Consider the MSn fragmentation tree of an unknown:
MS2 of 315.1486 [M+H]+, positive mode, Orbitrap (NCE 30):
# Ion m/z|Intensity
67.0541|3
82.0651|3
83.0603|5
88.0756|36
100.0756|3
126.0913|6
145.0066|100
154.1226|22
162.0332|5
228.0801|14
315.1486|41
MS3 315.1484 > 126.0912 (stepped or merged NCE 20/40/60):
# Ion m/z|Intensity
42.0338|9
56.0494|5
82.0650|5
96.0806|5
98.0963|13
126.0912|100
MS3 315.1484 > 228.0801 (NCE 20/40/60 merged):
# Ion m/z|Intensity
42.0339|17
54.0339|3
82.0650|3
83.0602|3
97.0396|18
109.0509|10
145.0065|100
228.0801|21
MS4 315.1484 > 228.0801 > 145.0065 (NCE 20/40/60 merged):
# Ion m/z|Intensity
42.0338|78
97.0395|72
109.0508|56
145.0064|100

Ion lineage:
C13H23N4O3S+ -(C6H11N3O2S)-> C7H12NO+
C13H23N4O3S+ -(C4H9NO)-> C9H14N3O2S+ -(C5H9N)-> C4H5N2O2S+
1. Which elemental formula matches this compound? C13H22N4O3S
2. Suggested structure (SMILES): Cn1cc(S(=O)(=O)NCC2(N3CCOCC3)CCC2)cn1
